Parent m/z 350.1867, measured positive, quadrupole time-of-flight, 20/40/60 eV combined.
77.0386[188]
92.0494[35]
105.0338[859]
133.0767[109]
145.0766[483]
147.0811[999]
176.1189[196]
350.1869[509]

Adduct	[M+H]+
Candidate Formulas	C21H23N3O2 (+1.1 ppm), C13H28ClN7S (-6.1 ppm), C10H25F2N5O6 (+6.1 ppm), C15H28ClN3O4 (+7.4 ppm); 39 CHNOPSFCl formulas within 10 ppm
Formula	C21H23N3O2
Diagnostic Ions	77.0386 = phenyl
Rdbe	12
Smiles	CN(CCc1nc2ccccc2[nH]1)C(=O)C1(c2ccccc2)CCCO1
